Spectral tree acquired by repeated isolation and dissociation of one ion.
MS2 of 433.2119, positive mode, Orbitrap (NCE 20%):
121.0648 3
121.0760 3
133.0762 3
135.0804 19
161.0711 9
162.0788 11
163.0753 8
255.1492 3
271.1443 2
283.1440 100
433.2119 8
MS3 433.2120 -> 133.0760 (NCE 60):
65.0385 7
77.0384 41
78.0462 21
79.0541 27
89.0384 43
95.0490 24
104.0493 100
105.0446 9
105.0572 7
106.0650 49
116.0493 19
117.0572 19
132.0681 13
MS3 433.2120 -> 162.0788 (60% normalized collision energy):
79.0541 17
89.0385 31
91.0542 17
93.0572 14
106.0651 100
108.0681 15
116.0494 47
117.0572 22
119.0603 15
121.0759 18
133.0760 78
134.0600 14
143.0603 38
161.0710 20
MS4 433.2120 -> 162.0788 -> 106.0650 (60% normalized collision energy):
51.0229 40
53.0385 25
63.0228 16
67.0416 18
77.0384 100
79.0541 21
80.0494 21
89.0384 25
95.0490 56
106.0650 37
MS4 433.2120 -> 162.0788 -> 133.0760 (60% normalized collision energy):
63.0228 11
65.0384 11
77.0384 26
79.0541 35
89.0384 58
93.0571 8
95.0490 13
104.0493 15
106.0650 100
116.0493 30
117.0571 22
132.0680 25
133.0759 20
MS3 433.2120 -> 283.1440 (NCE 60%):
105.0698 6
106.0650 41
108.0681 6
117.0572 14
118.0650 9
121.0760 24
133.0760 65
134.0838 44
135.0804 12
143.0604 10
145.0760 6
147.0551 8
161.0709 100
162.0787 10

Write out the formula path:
C26H29N2O4+ -(C18H20O4)-> C8H9N2+
C26H29N2O4+ -(C17H19O3)-> C9H10N2O+ -(C2H2NO)-> C7H8N+
C26H29N2O4+ -(C17H19O3)-> C9H10N2O+ -(CHO)-> C8H9N2+
C26H29N2O4+ -(C9H10O2)-> C17H19N2O2+
What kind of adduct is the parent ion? [M+H]+. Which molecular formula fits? C26H28N2O4. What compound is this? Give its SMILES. Cc1cccc(C)c1OCC(=O)Nc1cccc(NC(=O)COc2c(C)cccc2C)c1.
